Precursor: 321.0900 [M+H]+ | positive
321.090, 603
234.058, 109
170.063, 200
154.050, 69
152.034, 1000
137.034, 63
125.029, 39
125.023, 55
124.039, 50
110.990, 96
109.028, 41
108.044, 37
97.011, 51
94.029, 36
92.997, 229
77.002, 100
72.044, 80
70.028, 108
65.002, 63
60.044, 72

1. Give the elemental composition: C15H16N2O4S
2. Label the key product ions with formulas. 170.063 C8H12NOS+; 152.034 C7H6NO3+; 110.990 C5H3OS+; 92.997 C5HO2+; 77.002 C5HO+; 72.044 C3H6NO+; 70.028 C3H4NO+; 60.044 C2H6NO+
3. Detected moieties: amide; methoxy; pyridine; morpholine; thiophene
4. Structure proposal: COc1cc(=O)[nH]cc1C(=O)N1CCOC(c2ccsc2)C1
5. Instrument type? Orbitrap ID-X, MSn scans merged into one pseudo-MS2
6. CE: NCE 20/30/40/60 merged
